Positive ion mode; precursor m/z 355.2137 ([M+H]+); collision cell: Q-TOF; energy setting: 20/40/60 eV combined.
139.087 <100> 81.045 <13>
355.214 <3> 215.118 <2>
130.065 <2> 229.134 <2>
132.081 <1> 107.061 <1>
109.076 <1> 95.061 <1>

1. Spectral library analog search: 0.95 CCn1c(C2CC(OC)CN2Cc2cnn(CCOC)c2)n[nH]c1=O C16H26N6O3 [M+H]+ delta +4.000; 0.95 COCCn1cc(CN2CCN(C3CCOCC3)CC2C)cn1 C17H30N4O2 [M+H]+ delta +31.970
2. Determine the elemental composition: C20H26N4O2
3. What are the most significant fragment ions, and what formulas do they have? 139.087 C7H11N2O+, 81.045 C4H5N2+
4. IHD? 10
5. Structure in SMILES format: c1cccc2c1CN(Cc1cnn(CCOC)c1)C(C(=O)NC1CC1)C2
